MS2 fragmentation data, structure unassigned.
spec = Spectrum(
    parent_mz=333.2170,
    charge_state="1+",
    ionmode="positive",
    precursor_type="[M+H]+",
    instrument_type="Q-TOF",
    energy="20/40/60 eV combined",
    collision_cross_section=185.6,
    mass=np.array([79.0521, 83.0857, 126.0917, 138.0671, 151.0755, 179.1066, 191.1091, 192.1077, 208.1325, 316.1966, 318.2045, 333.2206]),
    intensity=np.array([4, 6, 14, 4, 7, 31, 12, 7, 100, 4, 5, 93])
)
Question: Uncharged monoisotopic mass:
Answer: 332.2100
Question: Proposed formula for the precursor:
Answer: C19H29N2O3+
Question: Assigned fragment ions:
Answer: 208.1325 C12H18NO2+, 179.1066 C11H15O2+, 126.0917 C7H12NO+
Question: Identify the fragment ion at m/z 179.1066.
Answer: C11H15O2+
Question: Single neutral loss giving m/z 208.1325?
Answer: C7H11NO
Question: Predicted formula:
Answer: C19H28N2O3
Question: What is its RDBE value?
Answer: 7
Question: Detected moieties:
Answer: amide; methoxy; primary amine; benzene ring; pyrrolidine
Question: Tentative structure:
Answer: COc1cc(OC)cc(C2CCN(C(=O)C3CCCC(N)C3)C2)c1
